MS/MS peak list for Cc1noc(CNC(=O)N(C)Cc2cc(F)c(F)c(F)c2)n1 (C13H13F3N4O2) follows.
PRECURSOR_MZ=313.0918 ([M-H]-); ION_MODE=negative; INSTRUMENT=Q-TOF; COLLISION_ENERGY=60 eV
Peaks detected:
Mass | Rel. Int.
---: | ---:
97.004 | 284
97.008 | 44
98.012 | 74
111.005 | 1000
131.010 | 106
131.014 | 115
145.025 | 23
185.038 | 27
